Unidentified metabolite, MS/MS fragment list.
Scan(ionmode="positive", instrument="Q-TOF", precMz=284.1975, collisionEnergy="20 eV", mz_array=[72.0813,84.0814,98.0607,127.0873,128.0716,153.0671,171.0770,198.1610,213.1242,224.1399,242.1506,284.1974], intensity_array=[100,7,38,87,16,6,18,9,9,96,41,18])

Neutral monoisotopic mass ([M+H]+): 284.1975 - 1.0073 = 283.1902 Da
Entry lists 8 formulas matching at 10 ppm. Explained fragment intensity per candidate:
C14H25N3O3 +2.2 ppm, 100%
C12H27F2N3S +3.0 ppm, 63%
C9H26ClN7O +5.3 ppm, 63%
C8H26N7O2P +5.9 ppm, 66%
Fragments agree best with C14H25N3O3, which has 4 rings plus double bonds and a +2.2 ppm error.
What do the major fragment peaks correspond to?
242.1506 C11H20N3O3+, loss of propene (C3H6)
224.1399 C11H18N3O2+, loss of C3H8O
213.1242 C10H17N2O3+, loss of C4H9N
198.1610 C10H20N3O+, loss of C4H6O2
171.0770 C7H11N2O3+, loss of C7H15N
128.0716 C6H10NO2+, loss of C8H16N2O
127.0873 C6H11N2O+, loss of C8H15NO2
98.0607 C5H8NO+, loss of C9H18N2O2
72.0813 C4H10N+, loss of C10H16N2O3
Substructures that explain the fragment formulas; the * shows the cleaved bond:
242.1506 *N(C)C(=O)NC1CCN(C(=O)OC(C)C)CC1
224.1399 *C(=O)N1CCC(NC(=O)N(C)C2CC2)CC1
213.1242 *C(=O)NC1CCN(C(=O)OC(C)C)CC1
198.1610 *N1CCC(NC(=O)N(C)C2CC2)CC1
It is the C14H25N3O3 compound drawn as CC(C)OC(=O)N1CCC(NC(=O)N(C)C2CC2)CC1.
